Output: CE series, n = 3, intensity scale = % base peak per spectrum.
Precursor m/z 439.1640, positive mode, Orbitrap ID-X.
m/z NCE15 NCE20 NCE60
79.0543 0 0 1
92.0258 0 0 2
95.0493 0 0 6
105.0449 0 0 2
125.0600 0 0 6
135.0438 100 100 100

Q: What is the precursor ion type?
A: [M+H]+
Q: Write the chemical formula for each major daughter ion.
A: 135.0438 C8H7O2+
Q: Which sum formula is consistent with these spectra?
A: C27H22N2O4
Q: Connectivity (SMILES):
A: c1(C(=O)NN2C(=O)C3C4c5ccccc5C(C)(c5ccccc54)C3C2=O)ccc(OC)cc1
